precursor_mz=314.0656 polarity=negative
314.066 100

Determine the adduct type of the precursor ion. [M-H]-
Which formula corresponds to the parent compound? C17H14FNO2S
MS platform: Orbitrap ID-X
Collision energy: NCE 20
